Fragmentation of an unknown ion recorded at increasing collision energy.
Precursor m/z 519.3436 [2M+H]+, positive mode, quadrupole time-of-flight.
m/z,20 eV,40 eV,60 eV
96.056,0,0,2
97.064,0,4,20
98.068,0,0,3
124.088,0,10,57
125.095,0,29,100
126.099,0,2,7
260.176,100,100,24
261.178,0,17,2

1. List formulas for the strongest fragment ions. 260.176 C15H22N3O+; 124.088 C6H10N3+
2. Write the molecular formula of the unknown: C15H21N3O
3. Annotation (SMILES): CCc1ccc(C)cc1OCc1nnc(C)n1CC
